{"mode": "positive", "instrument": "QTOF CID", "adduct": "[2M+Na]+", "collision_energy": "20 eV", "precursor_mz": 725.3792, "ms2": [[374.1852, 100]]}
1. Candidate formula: C21H25N3O2
